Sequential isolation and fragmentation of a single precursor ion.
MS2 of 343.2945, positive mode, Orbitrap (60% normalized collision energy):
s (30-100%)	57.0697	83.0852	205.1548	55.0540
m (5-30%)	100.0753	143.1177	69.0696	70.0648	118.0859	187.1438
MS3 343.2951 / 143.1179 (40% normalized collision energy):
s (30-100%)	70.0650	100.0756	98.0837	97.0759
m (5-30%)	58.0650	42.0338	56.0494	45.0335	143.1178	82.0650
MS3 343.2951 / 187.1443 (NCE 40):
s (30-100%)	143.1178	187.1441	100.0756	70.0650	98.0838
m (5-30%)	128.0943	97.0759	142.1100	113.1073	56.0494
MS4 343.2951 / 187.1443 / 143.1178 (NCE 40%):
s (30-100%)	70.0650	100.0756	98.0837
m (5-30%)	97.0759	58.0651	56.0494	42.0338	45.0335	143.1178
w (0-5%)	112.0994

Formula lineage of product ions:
C19H39N2O3+, minus C12H24O2 gives C7H15N2O+
C19H39N2O3+, minus C10H20O gives C9H19N2O2+, minus C2H4O gives C7H15N2O+
{"adduct": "[M+H]+", "formula": "C19H38N2O3", "smiles": "C1CN(CCO)CCN1CC(O)COC1CCC(C(C)(C)C)CC1"}
